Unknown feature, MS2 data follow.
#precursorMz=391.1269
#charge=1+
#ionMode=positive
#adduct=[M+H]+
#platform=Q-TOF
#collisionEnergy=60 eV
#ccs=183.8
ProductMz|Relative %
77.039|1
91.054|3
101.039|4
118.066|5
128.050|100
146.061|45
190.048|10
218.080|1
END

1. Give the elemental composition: C20H17F3N2O3
2. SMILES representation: O=C1CC(C(=O)N2CCCc3cc(OC(F)(F)F)ccc32)c2ccccc2N1
3. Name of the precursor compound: 4-[6-(trifluoromethoxy)-1,2,3,4-tetrahydroquinoline-1-carbonyl]-1,2,3,4-tetrahydroquinolin-2-one
